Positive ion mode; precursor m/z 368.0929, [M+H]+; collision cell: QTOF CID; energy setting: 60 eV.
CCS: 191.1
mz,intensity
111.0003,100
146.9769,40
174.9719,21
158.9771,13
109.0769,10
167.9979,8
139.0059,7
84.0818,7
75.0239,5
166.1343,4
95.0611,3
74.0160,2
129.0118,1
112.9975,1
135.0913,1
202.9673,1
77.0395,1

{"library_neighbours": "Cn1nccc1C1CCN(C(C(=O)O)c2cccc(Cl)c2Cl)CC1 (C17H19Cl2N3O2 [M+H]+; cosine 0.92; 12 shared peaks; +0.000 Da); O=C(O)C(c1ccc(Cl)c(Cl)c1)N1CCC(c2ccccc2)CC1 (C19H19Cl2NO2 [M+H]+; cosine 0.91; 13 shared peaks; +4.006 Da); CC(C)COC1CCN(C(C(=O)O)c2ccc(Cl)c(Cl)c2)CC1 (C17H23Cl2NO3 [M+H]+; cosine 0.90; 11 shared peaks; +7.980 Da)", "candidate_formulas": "C17H19Cl2N3O2 (+0.5 ppm), C23H13NO4 (+3.2 ppm), C9H17ClF3N5O5 (-3.8 ppm), C12H18F5NO4S (-5.6 ppm); 129 CHNOPSFCl formulas within 10 ppm", "formula": "C17H19Cl2N3O2", "smiles": "Cn1nccc1C1CCN(C(C(=O)O)c2ccc(Cl)c(Cl)c2)CC1"}
